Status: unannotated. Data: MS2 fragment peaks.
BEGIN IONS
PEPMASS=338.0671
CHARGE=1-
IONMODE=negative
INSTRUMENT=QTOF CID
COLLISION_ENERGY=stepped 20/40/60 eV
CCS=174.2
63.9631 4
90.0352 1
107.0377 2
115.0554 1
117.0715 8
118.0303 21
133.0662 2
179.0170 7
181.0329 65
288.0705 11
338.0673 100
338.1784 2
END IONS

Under [M-H]-, neutral M equals 338.0671 + 1.0073 = 339.0744 Da.
Formula: C16H15F2NO3S, +0.9 ppm, RDBE 9 (one of 92 candidates at 10 ppm).
Diagnostic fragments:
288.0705 C15H14NO3S-, loss of CF2
181.0329 C9H9O2S-, loss of C7H5F2NO
179.0170 C9H7O2S-, loss of C7H7F2NO
118.0303 C7H4NO-, loss of C9H10F2O2S
117.0715 C9H9-, loss of C7H5F2NO3S
63.9631 O2S-, loss of C16H14F2NO
Identified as O=S(=O)(Nc1ccccc1OC(F)F)c1ccc2c(c1)CCC2 (molecular formula C16H15F2NO3S).
